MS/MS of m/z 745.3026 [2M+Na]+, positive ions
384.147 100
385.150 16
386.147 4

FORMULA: C17H23N5O2S
INSTRUMENT: Bruker timsTOF Pro 2
COLLISION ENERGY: 40 eV
CCS: 263.9
